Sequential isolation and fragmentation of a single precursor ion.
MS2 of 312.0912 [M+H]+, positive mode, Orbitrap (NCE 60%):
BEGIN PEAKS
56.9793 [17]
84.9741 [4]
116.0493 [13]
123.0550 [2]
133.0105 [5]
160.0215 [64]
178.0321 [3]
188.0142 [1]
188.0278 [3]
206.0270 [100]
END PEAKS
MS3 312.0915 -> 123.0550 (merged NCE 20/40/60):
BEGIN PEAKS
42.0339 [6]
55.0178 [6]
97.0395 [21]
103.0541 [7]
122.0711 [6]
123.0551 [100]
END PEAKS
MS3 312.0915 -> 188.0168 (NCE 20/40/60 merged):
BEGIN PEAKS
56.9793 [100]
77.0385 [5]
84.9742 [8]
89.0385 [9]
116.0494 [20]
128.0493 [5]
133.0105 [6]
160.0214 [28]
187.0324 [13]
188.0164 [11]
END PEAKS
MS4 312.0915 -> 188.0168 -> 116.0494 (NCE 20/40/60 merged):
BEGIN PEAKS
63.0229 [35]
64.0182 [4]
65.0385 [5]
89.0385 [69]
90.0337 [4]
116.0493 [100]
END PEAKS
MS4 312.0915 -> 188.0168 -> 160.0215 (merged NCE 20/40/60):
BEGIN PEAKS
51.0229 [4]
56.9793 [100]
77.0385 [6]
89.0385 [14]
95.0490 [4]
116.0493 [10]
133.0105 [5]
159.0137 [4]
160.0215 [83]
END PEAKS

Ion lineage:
C15H14N5OS+ -(C5H8N4)-> C10H6NOS+ -(CO)-> C9H6NS+
1. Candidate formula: C15H13N5OS
2. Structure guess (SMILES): c1cnn(C2CN(C(=O)c3csc(-c4ccccc4)n3)C2)n1
